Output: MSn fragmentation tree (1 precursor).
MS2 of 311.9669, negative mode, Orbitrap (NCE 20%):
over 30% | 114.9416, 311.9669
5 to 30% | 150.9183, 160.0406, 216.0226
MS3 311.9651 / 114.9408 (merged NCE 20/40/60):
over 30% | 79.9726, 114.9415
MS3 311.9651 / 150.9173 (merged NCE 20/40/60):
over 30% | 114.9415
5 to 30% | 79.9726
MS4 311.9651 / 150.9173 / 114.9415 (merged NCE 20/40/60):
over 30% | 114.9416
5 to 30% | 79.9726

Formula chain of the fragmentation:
C13H8Cl2NO2S-, minus C9H8ClNO2 gives C4ClS-
C13H8Cl2NO2S-, minus C9H7NO2 gives C4HCl2S-, minus ClH gives C4ClS-
{"adduct": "[M-H]-", "formula": "C13H9Cl2NO2S", "smiles": "CC(=O)c1ccc(NC(=O)c2cc(Cl)sc2Cl)cc1"}
